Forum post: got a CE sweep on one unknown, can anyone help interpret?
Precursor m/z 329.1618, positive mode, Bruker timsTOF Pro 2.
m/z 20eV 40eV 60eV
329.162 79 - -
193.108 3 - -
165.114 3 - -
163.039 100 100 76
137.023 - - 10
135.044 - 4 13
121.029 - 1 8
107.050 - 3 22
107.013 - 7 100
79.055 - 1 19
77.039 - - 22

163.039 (C9H7O3+) is most intense at low collision energy but is overtaken by 107.013 (C6H3O2+) at high collision energy.
{"adduct": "[M+H]+", "fragments": "163.039 C9H7O3+, 137.023 C7H5O3+, 135.044 C8H7O2+, 107.050 C7H7O+, 107.013 C6H3O2+, 79.055 C6H7+, 77.039 C6H5+", "formula": "C17H20N4O3", "smiles": "Cn1cnnc1C1CCN(C(=O)c2cccc3c2OCCO3)CC1"}
